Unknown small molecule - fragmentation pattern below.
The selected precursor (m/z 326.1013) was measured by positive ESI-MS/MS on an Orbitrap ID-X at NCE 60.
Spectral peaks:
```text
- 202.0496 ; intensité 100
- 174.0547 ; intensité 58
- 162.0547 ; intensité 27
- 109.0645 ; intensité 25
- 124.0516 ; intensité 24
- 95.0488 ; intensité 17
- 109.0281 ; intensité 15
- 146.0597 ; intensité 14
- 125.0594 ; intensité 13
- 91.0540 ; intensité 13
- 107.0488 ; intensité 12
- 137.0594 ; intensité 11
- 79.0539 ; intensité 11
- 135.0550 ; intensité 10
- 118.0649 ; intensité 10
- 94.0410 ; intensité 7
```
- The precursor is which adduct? [M+H]+
- Formula: C18H15NO5
- What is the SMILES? c1cccc2c(NC(=O)COc3ccc(OC)cc3)cc(=O)oc12
